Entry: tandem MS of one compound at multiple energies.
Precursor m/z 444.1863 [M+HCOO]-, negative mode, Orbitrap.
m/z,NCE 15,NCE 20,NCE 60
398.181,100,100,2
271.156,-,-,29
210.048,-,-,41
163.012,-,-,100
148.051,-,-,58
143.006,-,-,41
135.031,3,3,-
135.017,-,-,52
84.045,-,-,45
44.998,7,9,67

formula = C18H24F3N5O2
smiles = O=C(Nc1cn(CC(F)(F)F)nc1C1CC1)N1CCC(N2CCCC2=O)CC1
